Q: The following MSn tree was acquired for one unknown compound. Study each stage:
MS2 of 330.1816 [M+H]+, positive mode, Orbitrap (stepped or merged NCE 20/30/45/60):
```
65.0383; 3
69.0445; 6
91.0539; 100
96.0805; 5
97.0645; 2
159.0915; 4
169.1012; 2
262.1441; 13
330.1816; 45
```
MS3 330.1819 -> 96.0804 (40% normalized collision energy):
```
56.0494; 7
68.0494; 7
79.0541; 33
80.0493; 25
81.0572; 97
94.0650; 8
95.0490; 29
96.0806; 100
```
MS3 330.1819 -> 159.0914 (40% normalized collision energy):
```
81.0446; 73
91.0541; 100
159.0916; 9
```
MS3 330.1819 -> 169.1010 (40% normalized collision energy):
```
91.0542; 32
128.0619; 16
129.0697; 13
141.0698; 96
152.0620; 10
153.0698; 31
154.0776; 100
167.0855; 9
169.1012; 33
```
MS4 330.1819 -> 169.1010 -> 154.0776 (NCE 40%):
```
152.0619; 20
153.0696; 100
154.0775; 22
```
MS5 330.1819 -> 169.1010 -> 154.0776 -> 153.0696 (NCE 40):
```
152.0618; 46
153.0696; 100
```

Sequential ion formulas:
C18H24N3O3+ -(C12H14N2O3)-> C6H10N+
FORMULA	C18H23N3O3
SMILES	O=C(COCc1ccccc1)NC1CC(Cn2ccnc2)CC1O
